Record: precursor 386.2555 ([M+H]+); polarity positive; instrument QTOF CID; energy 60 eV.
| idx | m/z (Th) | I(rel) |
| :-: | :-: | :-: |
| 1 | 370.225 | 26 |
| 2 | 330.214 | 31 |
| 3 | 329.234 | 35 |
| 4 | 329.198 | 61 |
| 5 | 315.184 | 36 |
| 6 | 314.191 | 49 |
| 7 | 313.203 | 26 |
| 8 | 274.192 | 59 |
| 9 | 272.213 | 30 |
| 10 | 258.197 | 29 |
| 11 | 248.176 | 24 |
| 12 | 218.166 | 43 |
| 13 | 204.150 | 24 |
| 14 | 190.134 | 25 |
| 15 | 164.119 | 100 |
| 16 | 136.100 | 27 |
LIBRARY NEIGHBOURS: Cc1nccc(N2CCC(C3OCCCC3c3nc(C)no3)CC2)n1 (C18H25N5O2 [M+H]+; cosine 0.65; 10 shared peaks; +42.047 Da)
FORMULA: C21H31N5O2
PRECURSOR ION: C21H32N5O2+
SMILES: Cc1noc(C2CCCOC2C2CCN(c3ccnc(C(C)(C)C)n3)CC2)n1
NAME: rac-2-tert-butyl-4-{4-[(2R,3S)-3-(3-methyl-1,2,4-oxadiazol-5-yl)oxan-2-yl]piperidin-1-yl}pyrimidine
